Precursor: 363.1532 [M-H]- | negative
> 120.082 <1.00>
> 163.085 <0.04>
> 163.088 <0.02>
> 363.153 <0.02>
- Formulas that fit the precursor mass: C19H22F2N2O3 (+1.7 ppm), C18H30ClFO2S (-9.4 ppm), C17H24N4O3S (+9.8 ppm); 76 CHNOPSFCl formulas within 10 ppm
- Neutral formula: C19H22F2N2O3
- Output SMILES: COc1cc(CCNC(=O)Nc2ccc(C)cc2C)ccc1OC(F)F
- Which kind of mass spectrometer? Bruker timsTOF Pro 2
- CE: stepped 20/40/60 eV
- CCS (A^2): 185.2
